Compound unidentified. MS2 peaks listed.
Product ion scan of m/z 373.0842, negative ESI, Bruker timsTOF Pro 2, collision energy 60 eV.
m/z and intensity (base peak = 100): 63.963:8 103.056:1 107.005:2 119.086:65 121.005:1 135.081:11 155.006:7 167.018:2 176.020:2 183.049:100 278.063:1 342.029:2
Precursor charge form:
[M-H]-
m/z 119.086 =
C9H11-
Which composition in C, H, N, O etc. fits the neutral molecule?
C16H17F3N2O3S
Identify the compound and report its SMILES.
COc1ccc(NS(=O)(=O)c2ccc(C(C)C)cc2)c(C(F)(F)F)n1
